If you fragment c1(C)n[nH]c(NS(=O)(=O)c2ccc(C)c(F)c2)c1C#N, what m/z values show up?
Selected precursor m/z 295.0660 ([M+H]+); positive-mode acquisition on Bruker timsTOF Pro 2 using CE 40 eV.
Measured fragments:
(229.0880, 3);
(214.0658, 2);
(202.0781, 14);
(188.0626, 32);
(187.0540, 5);
(175.0671, 5);
(161.0521, 10);
(157.0130, 6);
(137.0529, 3);
(122.0592, 26);
(121.0520, 23);
(111.0609, 3);
(109.0459, 100);
(89.0389, 2);
(83.0298, 13)
CCS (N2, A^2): 169.1
